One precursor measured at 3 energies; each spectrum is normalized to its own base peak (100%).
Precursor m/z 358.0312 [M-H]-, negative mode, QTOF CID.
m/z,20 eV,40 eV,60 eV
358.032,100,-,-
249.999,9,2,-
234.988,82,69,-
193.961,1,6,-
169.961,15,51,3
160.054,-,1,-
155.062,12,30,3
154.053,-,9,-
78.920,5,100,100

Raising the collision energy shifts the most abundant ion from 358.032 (C15H13BrN5O-) to 78.920 (Br-).
1. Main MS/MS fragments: 234.988 C10H8BrN2-; 155.062 C10H7N2-; 78.920 Br-
2. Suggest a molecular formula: C15H14BrN5O
3. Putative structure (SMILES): C(=O)(Nc1cnn(C)c1)c1cnn(-c2cccc(Br)c2)c1C
